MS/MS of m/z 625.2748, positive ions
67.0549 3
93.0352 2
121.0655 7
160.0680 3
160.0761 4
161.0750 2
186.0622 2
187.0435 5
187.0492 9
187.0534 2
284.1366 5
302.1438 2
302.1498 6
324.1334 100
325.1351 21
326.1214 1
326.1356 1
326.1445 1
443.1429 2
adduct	[2M+Na]+
formula	C16H19N3O3
fragments	284.1366 C14H19N3NaO2+, 121.0655 C8H9O+
groups	carboxylic acid, amide, pyrimidine
smiles	C1(NC(=O)c2ccnc(C3CC3)n2)C2CCC(C2)C1C(=O)O
instrument	Bruker timsTOF Pro 2
collision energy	60 eV
ccs	256.3
